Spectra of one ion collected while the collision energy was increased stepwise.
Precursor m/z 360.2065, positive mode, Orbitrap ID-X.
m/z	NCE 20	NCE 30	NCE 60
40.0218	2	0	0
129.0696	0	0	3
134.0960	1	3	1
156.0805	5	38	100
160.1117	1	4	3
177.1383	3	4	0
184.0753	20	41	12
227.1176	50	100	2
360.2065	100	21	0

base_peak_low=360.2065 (C23H26N3O+); base_peak_high=156.0805 (C11H10N+)
- By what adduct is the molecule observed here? [M+H]+
- Formula: C23H25N3O
- Annotated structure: O=C(Cc1cccn1-c1ccccc1)NCCN1CCc2ccccc2C1
- Assigned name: 2-(1-PHENYL-1H-PYRROL-2-YL)-N-[2-(1,2,3,4-TETRAHYDROISOQUINOLIN-2-YL)ETHYL]ACETAMIDE
